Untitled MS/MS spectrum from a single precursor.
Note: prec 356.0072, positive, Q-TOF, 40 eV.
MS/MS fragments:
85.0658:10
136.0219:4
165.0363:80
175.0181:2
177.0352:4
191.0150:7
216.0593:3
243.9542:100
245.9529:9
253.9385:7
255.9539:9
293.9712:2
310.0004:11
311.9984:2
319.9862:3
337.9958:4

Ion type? [M+H]+. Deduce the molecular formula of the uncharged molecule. C13H14BrN3O2S. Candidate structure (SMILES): O=C(Nc1cc(-c2ccc(Br)s2)n[nH]1)C1CCOCC1.
